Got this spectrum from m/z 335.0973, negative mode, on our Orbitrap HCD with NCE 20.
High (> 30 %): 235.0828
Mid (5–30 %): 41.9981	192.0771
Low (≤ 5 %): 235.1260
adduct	[M-H]-
neutral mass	336.1045
formula	C12H15F3N4O4
fragments	235.0828 C10H11N4O3-, 192.0771 C9H10N3O2-, 41.9981 CNO-
groups	carbamate; pyrrolidine; pyrimidine; trifluoromethyl
smiles	Cn1c(=O)cc(N2CCC(NC(=O)OCC(F)(F)F)C2)[nH]c1=O
